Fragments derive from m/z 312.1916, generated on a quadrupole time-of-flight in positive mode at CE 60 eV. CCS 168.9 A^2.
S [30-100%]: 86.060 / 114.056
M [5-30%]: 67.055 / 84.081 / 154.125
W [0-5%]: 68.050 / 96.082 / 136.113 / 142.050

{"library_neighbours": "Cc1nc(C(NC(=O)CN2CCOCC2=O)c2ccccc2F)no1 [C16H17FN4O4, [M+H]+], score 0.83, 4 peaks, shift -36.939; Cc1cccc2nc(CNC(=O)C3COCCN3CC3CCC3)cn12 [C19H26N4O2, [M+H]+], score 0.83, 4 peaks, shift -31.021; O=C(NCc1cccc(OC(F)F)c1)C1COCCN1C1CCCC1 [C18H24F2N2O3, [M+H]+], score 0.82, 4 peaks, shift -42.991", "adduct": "[M+H]+", "candidate_formulas": "C13H27F2N3OS (+0.1 ppm), C15H25N3O4 (-0.6 ppm), C14H30ClNO4 (-6.5 ppm), C13H24F3N3O2 (+7.3 ppm); 20 CHNOPSFCl formulas within 10 ppm", "formula": "C15H25N3O4", "smiles": "O=C(CN1CCOCC1=O)NC1CCCC1N1CCC(O)C1", "name": "N-[(1R,2S)-2-(3-hydroxypyrrolidin-1-yl)cyclopentyl]-2-(3-oxomorpholin-4-yl)acetamide"}
